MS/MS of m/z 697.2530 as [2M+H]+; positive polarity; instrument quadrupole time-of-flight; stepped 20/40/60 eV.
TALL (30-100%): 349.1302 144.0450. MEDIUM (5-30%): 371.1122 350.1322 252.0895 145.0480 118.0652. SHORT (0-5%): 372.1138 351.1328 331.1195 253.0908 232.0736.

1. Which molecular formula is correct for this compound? C19H16N4O3
2. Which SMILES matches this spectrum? Cc1nnc(COc2ccc(NC(=O)c3ccc4cc[nH]c4c3)cc2)o1
